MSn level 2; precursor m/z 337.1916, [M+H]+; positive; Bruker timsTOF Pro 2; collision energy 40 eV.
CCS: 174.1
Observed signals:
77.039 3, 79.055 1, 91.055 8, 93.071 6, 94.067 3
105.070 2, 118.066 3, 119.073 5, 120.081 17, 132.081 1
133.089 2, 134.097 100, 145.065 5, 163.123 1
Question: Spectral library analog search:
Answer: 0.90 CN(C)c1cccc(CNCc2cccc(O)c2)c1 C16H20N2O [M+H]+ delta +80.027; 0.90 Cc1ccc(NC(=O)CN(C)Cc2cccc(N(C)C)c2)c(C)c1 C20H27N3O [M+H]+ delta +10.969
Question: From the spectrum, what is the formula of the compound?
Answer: C21H24N2O2
Question: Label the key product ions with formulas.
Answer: 145.065 C10H9O+, 134.097 C9H12N+, 120.081 C8H10N+, 93.071 C7H9+, 91.055 C7H7+
Question: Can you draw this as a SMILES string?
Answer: CC(C(=O)N(C)Cc1cccc(N(C)C)c1)c1cc2ccccc2o1
